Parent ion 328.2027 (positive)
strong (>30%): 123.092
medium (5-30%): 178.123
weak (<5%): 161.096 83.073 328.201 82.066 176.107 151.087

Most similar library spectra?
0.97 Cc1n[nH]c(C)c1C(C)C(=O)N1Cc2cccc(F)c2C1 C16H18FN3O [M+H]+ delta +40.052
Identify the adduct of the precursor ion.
[M+H]+
Exact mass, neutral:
327.1947
Which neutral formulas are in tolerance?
C19H25N3O2 (+2.3 ppm), C18H30ClNO2 (-3.3 ppm), C12H22FN9O (+7.0 ppm), C14H23F2N7 (-8.8 ppm), C13H30ClN3O4 (+9.0 ppm); 27 CHNOPSFCl formulas within 10 ppm
Which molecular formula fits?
C19H25N3O2
Major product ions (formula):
178.123 C11H16NO+, 161.096 C11H13O+, 123.092 C7H11N2+
SMILES:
COc1ccccc1C1CCN(C(=O)C(C)c2c(C)n[nH]c2C)C1
Which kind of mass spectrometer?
Bruker timsTOF Pro 2
Collision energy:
40 eV
Collision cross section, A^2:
188.8
